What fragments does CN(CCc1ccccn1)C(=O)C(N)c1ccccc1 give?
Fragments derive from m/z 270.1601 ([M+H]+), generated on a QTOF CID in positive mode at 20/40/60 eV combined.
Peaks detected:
BIG PEAKS [over 30%] at m/z 106.066 [C7H8N+],225.139 [C15H17N2+],253.134 [C16H17N2O+].
MID-SIZE PEAKS [5 to 30%] at m/z 78.035 [C5H4N+],79.055 [C6H7+],91.055 [C7H7+],94.066 [C6H8N+],137.108 [C8H13N2+].
